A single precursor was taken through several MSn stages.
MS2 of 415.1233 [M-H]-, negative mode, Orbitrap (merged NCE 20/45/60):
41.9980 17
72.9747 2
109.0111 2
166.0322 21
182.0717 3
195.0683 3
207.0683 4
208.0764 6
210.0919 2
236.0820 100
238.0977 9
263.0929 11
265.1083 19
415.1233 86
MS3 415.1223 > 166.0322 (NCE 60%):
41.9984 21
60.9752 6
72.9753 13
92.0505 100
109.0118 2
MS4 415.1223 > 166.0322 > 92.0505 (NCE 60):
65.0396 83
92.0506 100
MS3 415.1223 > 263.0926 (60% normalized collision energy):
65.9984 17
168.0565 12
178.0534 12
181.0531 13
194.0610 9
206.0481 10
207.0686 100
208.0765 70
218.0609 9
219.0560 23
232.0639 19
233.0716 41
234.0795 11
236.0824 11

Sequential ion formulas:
C23H19N4O2S- -(C15H11N3O)-> C8H8NOS-
C23H19N4O2S- -(C8H8OS)-> C15H11N4O-
formula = C23H20N4O2S
smiles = O=C(CSc1ccccc1)N1CCc2nc3cc(-c4ccccc4)[nH]n3c(=O)c2C1
